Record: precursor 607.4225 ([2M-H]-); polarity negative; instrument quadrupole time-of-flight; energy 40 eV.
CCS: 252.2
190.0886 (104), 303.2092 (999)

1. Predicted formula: C18H28N2O2
2. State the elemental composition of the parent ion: C36H55N4O4-
3. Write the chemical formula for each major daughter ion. 303.2092 C18H27N2O2-, 190.0886 C11H12NO2-
4. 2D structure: CC(CCc1ccc(O)cc1)NC(=O)N1CCCCCCC1
5. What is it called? N-[4-(4-hydroxyphenyl)butan-2-yl]azocane-1-carboxamide
